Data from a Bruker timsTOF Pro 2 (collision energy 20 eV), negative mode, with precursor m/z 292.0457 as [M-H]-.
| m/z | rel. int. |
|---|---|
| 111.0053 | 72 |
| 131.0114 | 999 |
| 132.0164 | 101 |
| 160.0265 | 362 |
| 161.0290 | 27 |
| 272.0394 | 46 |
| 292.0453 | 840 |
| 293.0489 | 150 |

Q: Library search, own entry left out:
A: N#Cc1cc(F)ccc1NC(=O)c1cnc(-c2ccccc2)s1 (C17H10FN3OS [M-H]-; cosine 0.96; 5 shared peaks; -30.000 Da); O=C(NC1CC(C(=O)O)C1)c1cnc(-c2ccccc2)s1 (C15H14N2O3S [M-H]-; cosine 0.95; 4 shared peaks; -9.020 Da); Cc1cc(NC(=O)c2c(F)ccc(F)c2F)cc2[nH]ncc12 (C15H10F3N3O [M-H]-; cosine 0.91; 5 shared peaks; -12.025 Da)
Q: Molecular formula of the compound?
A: C12H6F3N5O
Q: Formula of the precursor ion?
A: C12H5F3N5O-
Q: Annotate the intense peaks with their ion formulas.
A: 272.0394 C12H4F2N5O-, 160.0265 C6H2N5O-, 131.0114 C6H2F3-, 111.0053 C6HF2-
Q: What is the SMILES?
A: O=C(Nc1ccnc2ncnn12)c1c(F)cc(F)cc1F
